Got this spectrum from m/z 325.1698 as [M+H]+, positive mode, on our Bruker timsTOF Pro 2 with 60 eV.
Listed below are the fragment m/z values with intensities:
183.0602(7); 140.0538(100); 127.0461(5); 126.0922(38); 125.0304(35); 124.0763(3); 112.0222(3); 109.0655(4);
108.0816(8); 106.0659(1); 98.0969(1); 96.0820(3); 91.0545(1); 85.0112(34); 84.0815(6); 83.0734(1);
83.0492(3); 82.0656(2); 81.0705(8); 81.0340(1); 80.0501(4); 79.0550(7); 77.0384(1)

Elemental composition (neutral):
C15H24N4O2S
Substructure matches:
amide, urea, piperidine, thiazole
Elucidated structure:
CCc1nc(CCNC(=O)N2CCCC(CC(N)=O)C2)cs1
